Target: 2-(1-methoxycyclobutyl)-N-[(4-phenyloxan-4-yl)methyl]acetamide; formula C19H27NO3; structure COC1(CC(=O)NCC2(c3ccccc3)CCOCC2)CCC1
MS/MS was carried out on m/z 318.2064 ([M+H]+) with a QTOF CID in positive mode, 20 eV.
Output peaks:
m/z 318.2069  14 "C19H28NO3+", 286.1809  100 "C18H24NO2+", 244.1698  3 "C16H22NO+", 218.1184  22 "C13H16NO2+", 192.1387  2 "C12H18NO+", 175.1123  5 "C12H15O+", 157.1017  11 "C12H13+", 129.0704  11 "C10H9+", 112.0763  2 "C6H10NO+".
CCS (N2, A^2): 177.6
